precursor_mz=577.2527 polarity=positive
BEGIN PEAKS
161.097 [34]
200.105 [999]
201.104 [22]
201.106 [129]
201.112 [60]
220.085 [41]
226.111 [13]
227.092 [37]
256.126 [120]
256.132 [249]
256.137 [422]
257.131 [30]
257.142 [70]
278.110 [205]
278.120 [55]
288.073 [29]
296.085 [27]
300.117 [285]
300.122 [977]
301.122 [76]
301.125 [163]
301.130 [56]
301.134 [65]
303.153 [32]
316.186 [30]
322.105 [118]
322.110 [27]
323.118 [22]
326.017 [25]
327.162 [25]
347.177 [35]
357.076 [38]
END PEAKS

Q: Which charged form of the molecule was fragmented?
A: [2M+Na]+
Q: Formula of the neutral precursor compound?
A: C15H19NO4
Q: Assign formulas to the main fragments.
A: 256.132 C14H19NNaO2+; 200.105 C11H15NNaO+; 161.097 C11H13O+
Q: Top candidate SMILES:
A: C1CC1(CNC(=O)C(C)C(=O)O)c1ccccc1OC
Q: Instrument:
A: Bruker timsTOF Pro 2
Q: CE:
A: 40 eV
Q: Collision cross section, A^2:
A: 238.8
